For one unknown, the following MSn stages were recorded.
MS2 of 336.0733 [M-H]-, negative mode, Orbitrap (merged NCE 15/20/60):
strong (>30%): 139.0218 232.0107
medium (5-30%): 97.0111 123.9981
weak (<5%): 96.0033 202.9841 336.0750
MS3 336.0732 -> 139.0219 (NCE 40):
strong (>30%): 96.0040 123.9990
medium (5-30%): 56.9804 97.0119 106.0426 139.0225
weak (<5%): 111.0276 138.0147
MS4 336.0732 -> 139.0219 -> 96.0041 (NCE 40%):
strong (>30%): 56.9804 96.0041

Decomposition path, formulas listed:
C16H18NO3S2- -(C9H11NO2S)-> C7H7OS- -(C2H3O)-> C5H4S-
- Which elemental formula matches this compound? C16H19NO3S2
- What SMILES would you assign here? CC(=O)c1ccc(CCNS(=O)(=O)CCc2ccccc2)s1
